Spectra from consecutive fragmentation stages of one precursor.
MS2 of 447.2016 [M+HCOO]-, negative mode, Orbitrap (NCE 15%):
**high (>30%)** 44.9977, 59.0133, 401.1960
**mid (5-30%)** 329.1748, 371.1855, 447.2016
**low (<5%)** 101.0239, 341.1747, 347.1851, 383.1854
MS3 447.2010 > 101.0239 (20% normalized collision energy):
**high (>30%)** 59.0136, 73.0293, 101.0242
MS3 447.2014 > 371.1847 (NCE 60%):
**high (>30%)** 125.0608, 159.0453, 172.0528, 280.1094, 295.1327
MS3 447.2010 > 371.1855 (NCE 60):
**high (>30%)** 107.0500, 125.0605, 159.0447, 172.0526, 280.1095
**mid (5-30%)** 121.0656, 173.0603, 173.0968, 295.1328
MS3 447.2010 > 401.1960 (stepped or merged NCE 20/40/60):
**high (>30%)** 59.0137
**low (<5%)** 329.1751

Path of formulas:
C24H31O8- -(C20H26O5)-> C4H5O3-
C24H31O8- -(C2H4O3)-> C22H27O5-
C24H31O8- -(C2H4O3)-> C22H27O5-
C24H31O8- -(CH2O2)-> C23H29O6-
Formula	C23H30O6
Np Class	Terpenoids / Steroids / Pregnane steroids
Name	prednisolone acetate
Smiles	CC(=O)OCC(=O)C1(O)CCC2C3CCC4=CC(=O)C=CC4(C)C3C(O)CC21C
Reported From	Rehmannia glutinosa
